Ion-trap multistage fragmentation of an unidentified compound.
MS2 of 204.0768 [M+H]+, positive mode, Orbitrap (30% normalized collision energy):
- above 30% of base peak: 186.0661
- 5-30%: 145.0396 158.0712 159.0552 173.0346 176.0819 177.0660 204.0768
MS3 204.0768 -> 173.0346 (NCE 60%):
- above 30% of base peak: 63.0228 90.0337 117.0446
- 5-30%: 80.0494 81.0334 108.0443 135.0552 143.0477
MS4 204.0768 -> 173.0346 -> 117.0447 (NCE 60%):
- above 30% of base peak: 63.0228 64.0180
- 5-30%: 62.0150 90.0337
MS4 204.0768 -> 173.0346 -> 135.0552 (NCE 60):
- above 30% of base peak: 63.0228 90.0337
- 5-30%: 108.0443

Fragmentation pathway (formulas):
C10H10N3O2+ -(CH5N)-> C9H5N2O2+ -(C2O2)-> C7H5N2+
What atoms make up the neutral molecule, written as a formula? C10H9N3O2. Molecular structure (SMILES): Cn1cc(-c2ncccc2C(=O)O)cn1.
